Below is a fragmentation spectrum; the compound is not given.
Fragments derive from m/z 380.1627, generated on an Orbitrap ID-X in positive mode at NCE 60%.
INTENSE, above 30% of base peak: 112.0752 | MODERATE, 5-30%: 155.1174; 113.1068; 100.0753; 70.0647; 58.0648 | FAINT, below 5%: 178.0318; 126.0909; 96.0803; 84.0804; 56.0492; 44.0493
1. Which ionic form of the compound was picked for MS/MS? [M+H]+
2. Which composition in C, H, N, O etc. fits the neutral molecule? C18H25N3O4S
3. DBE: 8
4. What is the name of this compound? methyl 2-{[(4-acetyl-1,4-diazepan-1-yl)acetyl]amino}-5,6-dihydro-4H-cyclopenta[b]thiophene-3-carboxylate
5. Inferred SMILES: COC(=O)c1c(NC(=O)CN2CCCN(C(C)=O)CC2)sc2c1CCC2
